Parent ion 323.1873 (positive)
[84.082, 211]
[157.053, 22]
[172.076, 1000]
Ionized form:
[M+H]+
Monoisotopic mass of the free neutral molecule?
322.1794
Which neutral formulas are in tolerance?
C11H24ClFN8 (+1.2 ppm), C19H22N4O (+2.1 ppm), C11H26N6O3S (+4.1 ppm); 25 CHNOPSFCl formulas within 10 ppm
Which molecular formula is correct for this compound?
C19H22N4O
Note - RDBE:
11
Predicted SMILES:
CCc1cccc2c(C(=O)N3CCCC(n4ccnc4)C3)c[nH]c12
Instrument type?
Bruker timsTOF Pro 2
Which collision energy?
40 eV
Collision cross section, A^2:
183.5
